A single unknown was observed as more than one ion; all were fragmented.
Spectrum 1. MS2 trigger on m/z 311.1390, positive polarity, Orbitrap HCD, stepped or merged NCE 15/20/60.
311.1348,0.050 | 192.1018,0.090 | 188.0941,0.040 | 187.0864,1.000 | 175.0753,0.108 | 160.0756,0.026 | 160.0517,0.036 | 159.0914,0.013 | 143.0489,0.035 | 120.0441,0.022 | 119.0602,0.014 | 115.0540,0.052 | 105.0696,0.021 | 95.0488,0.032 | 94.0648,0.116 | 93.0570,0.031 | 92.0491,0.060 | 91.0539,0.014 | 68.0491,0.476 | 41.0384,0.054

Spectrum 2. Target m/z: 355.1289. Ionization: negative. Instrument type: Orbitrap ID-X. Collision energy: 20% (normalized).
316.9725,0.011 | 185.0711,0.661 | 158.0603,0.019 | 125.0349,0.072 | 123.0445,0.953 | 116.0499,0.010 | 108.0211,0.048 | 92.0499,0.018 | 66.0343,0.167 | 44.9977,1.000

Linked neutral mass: 310.1317 from 311.1390 as [M+H]+; 310.1307 from 355.1289 as [M+HCOO]-
Based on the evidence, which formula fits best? C18H18N2O3. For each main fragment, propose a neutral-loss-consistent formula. from the [M+H]+ precursor, 192.1018 C11H14NO2+; 187.0864 C11H11N2O+; 175.0753 C11H11O2+; 94.0648 C6H8N+; 68.0491 C4H6N+. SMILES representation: COc1ccccc1OCC#CCNC(=O)Nc1ccccc1.
